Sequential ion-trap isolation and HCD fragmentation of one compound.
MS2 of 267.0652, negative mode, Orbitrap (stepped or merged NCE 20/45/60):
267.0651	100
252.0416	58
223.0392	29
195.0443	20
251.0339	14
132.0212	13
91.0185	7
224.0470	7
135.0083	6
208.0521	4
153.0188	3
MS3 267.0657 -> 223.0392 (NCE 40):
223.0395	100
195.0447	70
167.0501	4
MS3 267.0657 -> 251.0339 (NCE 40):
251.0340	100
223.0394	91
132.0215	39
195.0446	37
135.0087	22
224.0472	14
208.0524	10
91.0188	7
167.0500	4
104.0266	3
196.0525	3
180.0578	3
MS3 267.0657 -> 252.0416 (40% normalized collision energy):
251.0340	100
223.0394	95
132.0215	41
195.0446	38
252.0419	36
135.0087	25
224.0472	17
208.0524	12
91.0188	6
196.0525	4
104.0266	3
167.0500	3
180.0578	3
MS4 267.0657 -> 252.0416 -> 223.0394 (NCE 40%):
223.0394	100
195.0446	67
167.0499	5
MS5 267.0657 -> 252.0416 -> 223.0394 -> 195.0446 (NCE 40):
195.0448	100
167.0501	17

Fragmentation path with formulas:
C16H11O4- -(C2H4O)-> C14H7O3-
C16H11O4- -(CH4)-> C15H7O4-
C16H11O4- -(CH3)-> C15H8O4- -(CHO)-> C14H7O3- -(CO)-> C13H7O2-
Q: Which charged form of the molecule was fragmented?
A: [M-H]-
Q: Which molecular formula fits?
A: C16H12O4
Q: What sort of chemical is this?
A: O-methylated isoflavonoids
Q: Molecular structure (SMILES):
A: COc1ccc(-c2coc3cc(O)ccc3c2=O)cc1
Q: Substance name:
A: formononetin
